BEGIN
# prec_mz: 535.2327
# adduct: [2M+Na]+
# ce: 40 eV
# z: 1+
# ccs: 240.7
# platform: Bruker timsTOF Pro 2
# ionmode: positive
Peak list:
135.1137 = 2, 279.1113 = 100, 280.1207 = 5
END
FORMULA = C15H16N2O2
FRAGMENTS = 279.1113 C15H16N2NaO2+
SMILES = Cc1ccc2c(c1)CCCN2C(=O)c1cc(C)no1
NAME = 6-methyl-1-(3-methyl-1,2-oxazole-5-carbonyl)-1,2,3,4-tetrahydroquinoline
